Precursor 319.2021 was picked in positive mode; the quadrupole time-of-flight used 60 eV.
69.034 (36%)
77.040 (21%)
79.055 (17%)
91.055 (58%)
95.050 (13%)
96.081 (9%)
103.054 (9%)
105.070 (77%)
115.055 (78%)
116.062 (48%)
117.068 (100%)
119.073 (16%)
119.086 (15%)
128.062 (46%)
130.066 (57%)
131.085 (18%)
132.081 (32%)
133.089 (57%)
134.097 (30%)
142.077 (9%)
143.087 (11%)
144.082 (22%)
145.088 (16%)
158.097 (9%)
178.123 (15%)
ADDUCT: [M+H]+
NEUTRAL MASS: 318.1943
FORMULA: C18H26N2O3
PRECURSOR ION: C18H27N2O3+
FRAGMENTS: 115.055 C9H7+, 105.070 C8H9+, 91.055 C7H7+
RDBE: 7
SMILES: Cc1ccccc1C1CN(C(=O)C(CN)C2CCOC2)CCO1
